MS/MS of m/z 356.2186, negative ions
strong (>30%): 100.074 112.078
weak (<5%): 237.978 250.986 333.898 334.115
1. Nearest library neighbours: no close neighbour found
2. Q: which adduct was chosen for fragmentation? [M+HCOO]-
3. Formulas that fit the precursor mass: C14H31F2N3S (-0.9 ppm), C16H29N3O3 (-1.6 ppm), C9H26FN9O2 (+3.4 ppm), C13H30FN3O4 (-5.3 ppm); 12 CHNOPSFCl formulas within 10 ppm
4. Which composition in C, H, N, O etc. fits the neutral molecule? C16H29N3O3
5. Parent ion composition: C17H30N3O5-
6. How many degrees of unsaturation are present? 4
7. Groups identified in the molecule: amide, alcohol, urea, piperidine
8. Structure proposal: CCCNC(=O)CCNC(=O)N1CCC2(O)CCCCC2C1
9. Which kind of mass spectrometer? Bruker timsTOF Pro 2
10. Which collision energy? 60 eV
11. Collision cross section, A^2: 198.7
